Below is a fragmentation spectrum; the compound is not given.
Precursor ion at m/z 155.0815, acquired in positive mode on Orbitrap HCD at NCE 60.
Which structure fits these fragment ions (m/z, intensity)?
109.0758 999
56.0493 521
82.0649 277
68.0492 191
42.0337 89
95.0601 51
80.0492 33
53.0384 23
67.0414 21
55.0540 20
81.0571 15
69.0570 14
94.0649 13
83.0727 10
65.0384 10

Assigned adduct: [M+H]+. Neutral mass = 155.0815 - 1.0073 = 154.0742 Da.
The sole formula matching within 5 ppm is C7H10N2O2, at 0.0 ppm with RDBE 4.
Fragments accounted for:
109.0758 C6H9N2+, loss of formic acid (or H2O + CO) (CH2O2)
95.0601 C5H7N2+, loss of acetic acid (C2H4O2)
80.0492 C5H6N+, loss of C2H5NO2
Substructure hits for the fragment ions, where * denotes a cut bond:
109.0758 *Cc1cnn(C)c1C
95.0601 *c1cnn(C)c1C
The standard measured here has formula C7H10N2O2 and structure Cc1c(CC(=O)O)cnn1C.
